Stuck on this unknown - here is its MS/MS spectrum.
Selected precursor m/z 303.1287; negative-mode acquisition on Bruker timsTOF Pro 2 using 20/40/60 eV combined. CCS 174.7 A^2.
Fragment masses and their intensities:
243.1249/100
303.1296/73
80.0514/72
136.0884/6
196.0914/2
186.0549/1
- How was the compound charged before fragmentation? [M-H]-
- Neutral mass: 304.1358
- Any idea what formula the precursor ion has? C15H19N4OS-
- Neutral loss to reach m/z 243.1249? C2H4S
- What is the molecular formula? C15H20N4OS
- Candidate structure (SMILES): CCn1cc(C2CSCCN2C(=O)c2c[nH]cc2C)cn1
